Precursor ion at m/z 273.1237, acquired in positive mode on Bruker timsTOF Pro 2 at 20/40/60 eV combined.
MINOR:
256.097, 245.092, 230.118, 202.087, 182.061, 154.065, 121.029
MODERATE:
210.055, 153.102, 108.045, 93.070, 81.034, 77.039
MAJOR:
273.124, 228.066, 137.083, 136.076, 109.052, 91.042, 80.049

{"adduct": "[M+H]+", "formula": "C15H16N2O3", "groups": "amide; benzene ring; pyridine", "smiles": "CCOc1cccc(COc2ccc(C(N)=O)cc2)n1", "name": "4-[(6-ethoxypyridin-2-yl)methoxy]benzamide"}
